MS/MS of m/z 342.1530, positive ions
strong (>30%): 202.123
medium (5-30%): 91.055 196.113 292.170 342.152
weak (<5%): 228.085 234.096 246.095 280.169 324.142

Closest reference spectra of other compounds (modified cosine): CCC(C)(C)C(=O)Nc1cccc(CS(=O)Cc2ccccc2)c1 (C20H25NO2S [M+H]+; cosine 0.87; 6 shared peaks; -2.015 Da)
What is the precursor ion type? [M+H]+
Provide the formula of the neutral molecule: C20H23NO2S
Annotate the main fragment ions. 202.123 C13H16NO+; 91.055 C7H7+
Which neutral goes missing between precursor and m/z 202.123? C7H8OS
Moieties: amide, benzene ring
What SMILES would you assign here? O=C(Nc1cccc(CS(=O)Cc2ccccc2)c1)C1CCCC1
Instrument: Bruker timsTOF Pro 2
Collision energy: 20 eV
Collision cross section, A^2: 183.2
